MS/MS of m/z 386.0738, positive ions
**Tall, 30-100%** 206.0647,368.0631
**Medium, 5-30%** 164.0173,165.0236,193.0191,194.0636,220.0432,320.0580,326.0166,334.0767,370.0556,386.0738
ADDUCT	[M+H-NH3]+
NEUTRAL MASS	402.0933
FORMULA	C17H18N6O2S2
PRECURSOR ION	C17H16N5O2S2+
FRAGMENTS	368.0631 C17H14N5OS2+; 326.0166 C14H8N5OS2+; 220.0432 C11H10NO2S+; 206.0647 C11H12NOS+; 165.0236 C6H5N4S+
GROUPS	amide; thioether; thiophene; imidazole; pyrimidine
SMILES	CC1CCc2c(sc(NC(=O)CSc3ncnc4[nH]cnc34)c2C(N)=O)C1
NAME	6-methyl-2-[2-(9H-purin-6-ylsulfanyl)acetamido]-4,5,6,7-tetrahydro-1-benzothiophene-3-carboxamide
INSTRUMENT	Bruker timsTOF Pro 2
COLLISION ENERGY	20/40/60 eV combined
CCS	190.4
